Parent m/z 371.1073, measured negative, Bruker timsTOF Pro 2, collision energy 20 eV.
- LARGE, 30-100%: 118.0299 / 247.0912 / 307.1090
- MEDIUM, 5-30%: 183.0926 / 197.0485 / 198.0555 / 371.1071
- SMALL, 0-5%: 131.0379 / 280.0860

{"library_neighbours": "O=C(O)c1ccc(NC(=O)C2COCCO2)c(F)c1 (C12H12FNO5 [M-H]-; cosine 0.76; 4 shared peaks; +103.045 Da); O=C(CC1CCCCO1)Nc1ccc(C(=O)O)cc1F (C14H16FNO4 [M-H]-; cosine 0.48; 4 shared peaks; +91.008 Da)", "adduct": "[M-H]-", "formula": "C19H20N2O4S", "smiles": "CS(=O)C1(CNC(=O)c2ccc(COc3ccccc3C#N)o2)CCC1"}
